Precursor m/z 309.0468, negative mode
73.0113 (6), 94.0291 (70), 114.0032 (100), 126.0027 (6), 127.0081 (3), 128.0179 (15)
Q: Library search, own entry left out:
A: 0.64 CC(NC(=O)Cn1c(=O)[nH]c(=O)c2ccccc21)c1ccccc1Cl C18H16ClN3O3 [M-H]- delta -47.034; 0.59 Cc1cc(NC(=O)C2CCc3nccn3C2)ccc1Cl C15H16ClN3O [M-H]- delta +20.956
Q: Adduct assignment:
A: [M-H]-
Q: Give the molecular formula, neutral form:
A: C14H15ClN2O2S
Q: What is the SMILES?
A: Cc1csc(=O)n1CC(=O)NC(C)c1cccc(Cl)c1
Q: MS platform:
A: Bruker timsTOF Pro 2
Q: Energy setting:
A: 40 eV
Q: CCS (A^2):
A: 181.9
